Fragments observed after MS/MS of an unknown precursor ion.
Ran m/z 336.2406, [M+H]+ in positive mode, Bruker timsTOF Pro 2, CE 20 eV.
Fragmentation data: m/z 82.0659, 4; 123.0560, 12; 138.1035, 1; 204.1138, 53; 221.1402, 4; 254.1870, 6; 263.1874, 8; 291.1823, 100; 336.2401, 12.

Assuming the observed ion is [M+H]+, M is 336.2406 - 1.0073 = 335.2333 Da.
formula_candidates=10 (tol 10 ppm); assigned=C17H29N5O2; error=+3.6 ppm; rdbe=6
Fragment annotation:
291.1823 C15H23N4O2+, loss of dimethylamine or ethylamine (C2H7N)
263.1874 C14H23N4O+, loss of C3H7NO
254.1870 C13H24N3O2+, loss of C4H6N2
221.1402 C11H17N4O+, loss of C6H13NO
204.1138 C11H14N3O+, loss of C6H16N2O
123.0560 C6H7N2O+, loss of C11H23N3O
82.0659 C5H8N+, loss of C12H22N4O2
Which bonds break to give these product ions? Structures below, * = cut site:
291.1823 *C(C(=O)N1CCC(NC(=O)C(C)C)CC1)c1cncn1C
254.1870 *C(C(=O)N1CCC(NC(=O)C(C)C)CC1)N(C)C
204.1138 *C1CCN(C(=O)C(*)c2cncn2C)CC1
123.0560 *C(=O)C(*)c1cncn1C
Formula C17H29N5O2 - structure O=C(C(c1cncn1C)N(C)C)N1CCC(NC(=O)C(C)C)CC1.
